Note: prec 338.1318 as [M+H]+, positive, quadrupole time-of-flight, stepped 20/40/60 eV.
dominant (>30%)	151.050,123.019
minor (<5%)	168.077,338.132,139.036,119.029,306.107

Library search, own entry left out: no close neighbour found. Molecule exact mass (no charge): 337.1238. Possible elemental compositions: C16H17F2N3O3 (+2.2 ppm), C20H20NO2P (+4.0 ppm), C15H19N3O6 (-8.5 ppm), C21H17F2NO (-9.8 ppm); 59 CHNOPSFCl formulas within 10 ppm. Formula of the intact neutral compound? C16H17F2N3O3. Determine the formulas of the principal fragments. 168.077 C7H10N3O2+, 151.050 C7H7N2O2+, 123.019 C5H3N2O2+. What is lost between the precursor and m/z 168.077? C9H8F2O. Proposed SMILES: COCC(NC(=O)c1cnn2c1OCCC2)c1ccc(F)c(F)c1.
